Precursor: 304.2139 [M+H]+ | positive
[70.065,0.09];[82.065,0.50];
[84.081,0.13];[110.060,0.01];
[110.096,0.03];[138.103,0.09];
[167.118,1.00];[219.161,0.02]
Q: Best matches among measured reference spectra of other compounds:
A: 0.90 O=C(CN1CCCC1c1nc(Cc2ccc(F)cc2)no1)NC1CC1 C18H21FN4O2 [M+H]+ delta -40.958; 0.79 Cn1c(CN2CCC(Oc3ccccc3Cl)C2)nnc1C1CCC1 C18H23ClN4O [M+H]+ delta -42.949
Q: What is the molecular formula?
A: C16H25N5O
Q: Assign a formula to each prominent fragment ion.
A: 167.118 C9H15N2O+, 138.103 C7H12N3+, 84.081 C5H10N+, 82.065 C5H8N+, 70.065 C4H8N+
Q: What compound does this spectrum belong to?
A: N-cyclopropyl-2-(2-{5H,6H,7H,8H,9H-[1,2,4]triazolo[4,3-a]azepin-3-yl}pyrrolidin-1-yl)acetamide
Q: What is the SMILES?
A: O=C(CN1CCCC1c1nnc2n1CCCCC2)NC1CC1
Q: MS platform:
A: Bruker timsTOF Pro 2
Q: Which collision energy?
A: 40 eV
Q: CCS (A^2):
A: 174.6
